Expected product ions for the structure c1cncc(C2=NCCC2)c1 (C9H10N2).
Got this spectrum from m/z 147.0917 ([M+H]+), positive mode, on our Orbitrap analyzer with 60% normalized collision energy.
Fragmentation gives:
30-100%: 105.0443 104.0491 147.0913 78.0334
5-30%: 145.0756 130.0647 118.0647
